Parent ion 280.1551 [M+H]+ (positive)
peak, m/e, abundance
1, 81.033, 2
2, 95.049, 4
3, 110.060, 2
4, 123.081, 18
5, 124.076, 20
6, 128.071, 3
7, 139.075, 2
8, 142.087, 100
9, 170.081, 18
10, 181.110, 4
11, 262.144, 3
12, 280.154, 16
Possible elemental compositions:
C8H21N7O2S (+0.3 ppm), C8H18F5N5 (-1.5 ppm), C15H21NO4 (+2.7 ppm); 14 CHNOPSFCl formulas within 10 ppm
What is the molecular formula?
C15H21NO4
Fragment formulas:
181.110 C10H15NO2+, 170.081 C8H12NO3+, 142.087 C7H12NO2+, 124.076 C7H10NO+, 123.081 C8H11O+
Key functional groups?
carboxylic acid, tertiary amine, morpholine, furan
Predicted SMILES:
c1(CC)ccc(C2COCCN2CC2CC2C(=O)O)o1
Which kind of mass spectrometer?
Bruker timsTOF Pro 2
Energy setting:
20 eV
CCS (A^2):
164.8
